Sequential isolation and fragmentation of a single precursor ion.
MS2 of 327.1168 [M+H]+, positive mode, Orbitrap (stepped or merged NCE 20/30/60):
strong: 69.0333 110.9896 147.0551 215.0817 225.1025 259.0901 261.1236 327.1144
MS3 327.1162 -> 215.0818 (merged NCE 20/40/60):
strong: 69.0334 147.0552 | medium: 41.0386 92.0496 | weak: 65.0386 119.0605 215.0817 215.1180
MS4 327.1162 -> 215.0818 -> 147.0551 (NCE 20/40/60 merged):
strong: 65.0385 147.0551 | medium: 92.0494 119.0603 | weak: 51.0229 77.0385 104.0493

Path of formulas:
C18H19N2O2S+ -(C6H8S)-> C12H11N2O2+
Candidate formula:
C18H18N2O2S
Which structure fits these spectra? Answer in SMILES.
O=C(Nc1ccc2c(c1)N(C(=O)c1cccs1)CCC2)C1CC1
